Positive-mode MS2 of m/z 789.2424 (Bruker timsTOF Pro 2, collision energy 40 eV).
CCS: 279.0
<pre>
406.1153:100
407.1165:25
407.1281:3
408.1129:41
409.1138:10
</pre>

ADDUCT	[2M+Na]+
NEUTRAL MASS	383.1261
FORMULA	C18H18ClN7O
